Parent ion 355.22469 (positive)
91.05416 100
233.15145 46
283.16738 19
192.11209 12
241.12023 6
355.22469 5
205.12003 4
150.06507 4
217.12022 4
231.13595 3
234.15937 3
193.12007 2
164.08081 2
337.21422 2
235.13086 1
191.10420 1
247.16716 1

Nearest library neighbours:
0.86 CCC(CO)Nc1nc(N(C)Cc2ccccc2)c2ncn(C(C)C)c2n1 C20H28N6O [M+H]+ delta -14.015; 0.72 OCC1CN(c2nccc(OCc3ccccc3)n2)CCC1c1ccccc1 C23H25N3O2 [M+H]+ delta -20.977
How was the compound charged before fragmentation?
[M+H]+
Which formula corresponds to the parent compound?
C19H26N6O
Which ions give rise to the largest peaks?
283.16738 C15H19N6+, 241.12023 C12H13N6+, 233.15145 C11H17N6+, 205.12003 C9H13N6+, 91.05416 C7H7+
rdbe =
10
Compound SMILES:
CCCn1cnc2c(NCc3ccccc3)nc(NC(CC)CO)nc21
Name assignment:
Ca2+ channel agonist 1
Instrument:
Orbitrap ID-X
CE:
45% (normalized)
